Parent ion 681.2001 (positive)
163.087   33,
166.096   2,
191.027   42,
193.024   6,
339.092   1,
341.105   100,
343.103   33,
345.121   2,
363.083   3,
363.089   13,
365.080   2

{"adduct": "[2M+H]+", "formula": "C19H17ClN2O2", "smiles": "CNC(=O)c1cccc(NCc2ccc(-c3ccccc3Cl)o2)c1", "instrument": "Bruker timsTOF Pro 2", "collision_energy": "20 eV", "ccs": "239.8"}
